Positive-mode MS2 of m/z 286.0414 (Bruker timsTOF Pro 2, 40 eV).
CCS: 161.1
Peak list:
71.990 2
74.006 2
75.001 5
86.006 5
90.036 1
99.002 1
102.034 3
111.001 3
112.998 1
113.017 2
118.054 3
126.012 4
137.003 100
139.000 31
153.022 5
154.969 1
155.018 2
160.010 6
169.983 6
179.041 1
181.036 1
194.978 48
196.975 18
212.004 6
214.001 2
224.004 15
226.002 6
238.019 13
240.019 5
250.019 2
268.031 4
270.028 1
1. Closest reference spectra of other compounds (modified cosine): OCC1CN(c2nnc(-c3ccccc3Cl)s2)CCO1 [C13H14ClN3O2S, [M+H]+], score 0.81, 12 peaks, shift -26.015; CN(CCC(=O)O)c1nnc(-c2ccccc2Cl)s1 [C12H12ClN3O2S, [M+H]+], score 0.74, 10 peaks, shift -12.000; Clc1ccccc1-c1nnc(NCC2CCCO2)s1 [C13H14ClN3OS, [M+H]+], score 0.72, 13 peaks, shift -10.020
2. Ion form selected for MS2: [M+H]+
3. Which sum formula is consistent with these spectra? C11H12ClN3O2S
4. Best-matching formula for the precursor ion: C11H13ClN3O2S+
5. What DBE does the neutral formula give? 7
6. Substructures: alcohol; benzene ring; aryl chloride
7. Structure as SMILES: c1cccc(-c2nnc(NCC(O)CO)s2)c1Cl
